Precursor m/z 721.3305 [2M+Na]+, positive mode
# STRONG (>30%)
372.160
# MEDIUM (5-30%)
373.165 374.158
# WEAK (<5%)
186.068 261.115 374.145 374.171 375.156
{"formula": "C19H27NO3S", "fragments": "372.160 C19H27NNaO3S+", "groups": "amide; sulfone; benzene ring", "smiles": "O=C(CC1CCS(=O)(=O)C1)NCC1CCC(c2ccccc2)CC1", "instrument": "Bruker timsTOF Pro 2", "collision_energy": "60 eV", "ccs": "266.2"}
